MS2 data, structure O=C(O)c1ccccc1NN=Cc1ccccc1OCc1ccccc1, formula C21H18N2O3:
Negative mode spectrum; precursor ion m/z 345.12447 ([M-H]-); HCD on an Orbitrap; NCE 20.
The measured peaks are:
118.02881 / 0.69 (C7H4NO-) | 135.03145 / 0.91 (C7H5NO2-) | 136.03955 / 0.22 (C7H6NO2-) | 254.06766 / 1.00 (C14H10N2O3-) | 345.12146 / 0.14 (C21H17N2O3-)
